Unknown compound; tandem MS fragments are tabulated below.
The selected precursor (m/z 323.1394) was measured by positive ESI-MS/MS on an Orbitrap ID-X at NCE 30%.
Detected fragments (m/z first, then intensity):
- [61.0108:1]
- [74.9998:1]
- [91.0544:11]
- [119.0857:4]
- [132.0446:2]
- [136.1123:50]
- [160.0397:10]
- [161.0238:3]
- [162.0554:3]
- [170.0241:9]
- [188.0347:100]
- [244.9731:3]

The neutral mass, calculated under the [M+H]+ assumption, is 323.1394 - 1.0073 = 322.1321 Da.
Within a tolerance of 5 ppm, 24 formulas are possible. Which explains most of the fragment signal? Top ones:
C19H18N2O3 +1.2 ppm, 98%
C17H20F2N2S +1.9 ppm, 86%
C16H19FN2O4 -2.4 ppm, 93%
C9H16F2N8O3 +2.4 ppm, 89%
Best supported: C19H18N2O3, mass error +1.2 ppm, RDBE 12.
Top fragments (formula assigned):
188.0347 C10H6NO3+, loss of C9H13N
170.0241 C10H4NO2+, loss of C9H15NO
162.0554 C9H8NO2+, loss of C10H11NO
160.0397 C9H6NO2+, loss of C10H13NO
136.1123 C9H14N+, loss of C10H5NO3
119.0857 C9H11+, loss of C10H8N2O3
91.0544 C7H7+, loss of C12H12N2O3; benzyl/tropylium
Fragment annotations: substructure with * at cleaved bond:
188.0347 *C(=O)C(C#N)=Cc1ccc(O)c(O)c1
162.0554 *C(C#N)=Cc1ccc(O)c(O)c1
160.0397 *C(C#N)=Cc1ccc(O)c(O)c1
136.1123 *NCCCc1ccccc1
Chemical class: Phenylpropanoids and polyketides > Cinnamic acids and derivatives > Hydroxycinnamic acids and derivatives
The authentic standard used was TYRPHOSTIN AG 555, C19H18N2O3, SMILES Oc1ccc(C=C(C#N)C(=O)NCCCc2ccccc2)cc1O.
